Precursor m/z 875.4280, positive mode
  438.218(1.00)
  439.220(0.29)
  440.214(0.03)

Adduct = [2M+H]+
Neutral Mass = 437.2097
Formula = C20H31N5O4S
Instrument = Bruker timsTOF Pro 2
Collision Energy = 20 eV
Ccs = 285.0
